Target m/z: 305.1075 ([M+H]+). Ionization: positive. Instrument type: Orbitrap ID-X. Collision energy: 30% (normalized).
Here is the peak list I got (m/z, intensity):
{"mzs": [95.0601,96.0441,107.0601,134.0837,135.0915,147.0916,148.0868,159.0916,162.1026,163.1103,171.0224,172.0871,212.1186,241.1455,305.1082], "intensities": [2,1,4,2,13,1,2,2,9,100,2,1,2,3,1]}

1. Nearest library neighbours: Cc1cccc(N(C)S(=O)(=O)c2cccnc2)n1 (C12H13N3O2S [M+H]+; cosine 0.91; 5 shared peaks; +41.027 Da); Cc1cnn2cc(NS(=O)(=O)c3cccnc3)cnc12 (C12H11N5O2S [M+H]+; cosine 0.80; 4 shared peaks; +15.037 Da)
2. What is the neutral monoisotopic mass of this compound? 304.0994
3. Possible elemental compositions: C11H23ClFO4P (-1.4 ppm), C9H11F3N8O (-1.9 ppm), C14H16N4O2S (+2.7 ppm), C13H18ClFN2O3 (+4.0 ppm); 27 CHNOPSFCl formulas within 5 ppm
4. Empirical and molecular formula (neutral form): C14H16N4O2S
5. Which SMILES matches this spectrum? C1C=C(c2cnn(C)c2)CN(S(=O)(=O)c2ccccn2)C1
